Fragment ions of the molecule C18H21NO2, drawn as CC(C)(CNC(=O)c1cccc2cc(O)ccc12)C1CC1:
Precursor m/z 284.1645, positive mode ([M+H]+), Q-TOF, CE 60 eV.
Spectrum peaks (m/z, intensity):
143.0499 = 82
142.0423 = 10
127.0551 = 11
117.0706 = 2
115.0550 = 100
114.0471 = 5
89.0401 = 6
Ion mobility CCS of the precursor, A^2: 170.8
